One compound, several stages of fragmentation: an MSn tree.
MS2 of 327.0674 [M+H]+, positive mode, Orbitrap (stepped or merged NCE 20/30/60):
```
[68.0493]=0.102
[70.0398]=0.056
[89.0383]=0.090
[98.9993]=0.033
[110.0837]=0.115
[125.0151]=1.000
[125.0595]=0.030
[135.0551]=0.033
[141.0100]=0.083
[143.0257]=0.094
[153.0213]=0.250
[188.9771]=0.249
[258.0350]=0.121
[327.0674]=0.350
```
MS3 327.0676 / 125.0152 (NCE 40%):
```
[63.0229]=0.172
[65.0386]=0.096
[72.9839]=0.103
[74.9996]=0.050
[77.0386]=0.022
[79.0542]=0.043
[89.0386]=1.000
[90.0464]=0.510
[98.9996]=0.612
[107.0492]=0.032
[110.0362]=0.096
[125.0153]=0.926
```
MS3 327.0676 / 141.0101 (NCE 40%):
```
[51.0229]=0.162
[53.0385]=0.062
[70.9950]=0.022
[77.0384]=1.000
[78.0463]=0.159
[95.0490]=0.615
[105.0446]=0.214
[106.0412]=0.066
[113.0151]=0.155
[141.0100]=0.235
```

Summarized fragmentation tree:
C13H16ClN4O2S+, minus C6H10N4O2S gives C7H6Cl+
1. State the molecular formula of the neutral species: C13H15ClN4O2S
2. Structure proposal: Cc1ccc(Cl)cc1S(=O)(=O)N1CCC(n2ccnn2)C1
